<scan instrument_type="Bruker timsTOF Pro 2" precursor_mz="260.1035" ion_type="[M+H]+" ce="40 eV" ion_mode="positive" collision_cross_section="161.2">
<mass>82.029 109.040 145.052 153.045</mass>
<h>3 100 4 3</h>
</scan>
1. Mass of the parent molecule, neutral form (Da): 259.0957
2. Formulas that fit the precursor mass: C13H13N3O3 (+2.1 ppm), C11H18NO4P (-4.3 ppm), C10H17ClF3NO (+4.4 ppm), C8H14ClN7O (+5.4 ppm), C8H13F4N3O2 (+7.1 ppm); 21 CHNOPSFCl formulas within 10 ppm
3. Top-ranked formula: C13H13N3O3
4. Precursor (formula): C13H14N3O3+
5. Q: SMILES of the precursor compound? COC(=O)c1cccc(NC(=O)c2cnn(C)c2)c1
